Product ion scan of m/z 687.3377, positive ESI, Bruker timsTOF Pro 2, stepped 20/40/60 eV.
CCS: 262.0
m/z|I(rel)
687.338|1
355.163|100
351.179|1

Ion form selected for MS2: [2M+Na]+
Elemental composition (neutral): C18H24N2O4
Hydrogen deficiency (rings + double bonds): 8
